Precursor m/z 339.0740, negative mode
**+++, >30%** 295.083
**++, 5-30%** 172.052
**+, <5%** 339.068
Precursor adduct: [M-H]-. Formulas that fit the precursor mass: C16H12N4O5 (+1.5 ppm), C10H19F3O7S (+2.7 ppm), C17H13FN4OS (+5.5 ppm), C14H22Cl2O5 (-9.3 ppm); 100 CHNOPSFCl formulas within 10 ppm. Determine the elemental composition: C16H12N4O5. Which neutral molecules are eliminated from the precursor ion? CO2 (carbon dioxide) to 295.083. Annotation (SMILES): Cc1ccc(NC(=O)c2cc(C(=O)O)cc([N+](=O)[O-])c2)c2[nH]ncc12. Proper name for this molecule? 3-[(4-methyl-1H-indazol-7-yl)carbamoyl]-5-nitrobenzoic acid. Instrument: Bruker timsTOF Pro 2. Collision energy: 20 eV. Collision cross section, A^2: 183.9.
